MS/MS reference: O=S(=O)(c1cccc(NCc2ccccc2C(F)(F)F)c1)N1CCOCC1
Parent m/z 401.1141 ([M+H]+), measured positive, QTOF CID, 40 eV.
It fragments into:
```text
159.042 (100)
250.084 (8)
109.045 (4)
210.071 (4)
230.078 (4)
92.049 (3)
181.089 (2)
86.060 (2)
```
CCS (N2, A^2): 189.9
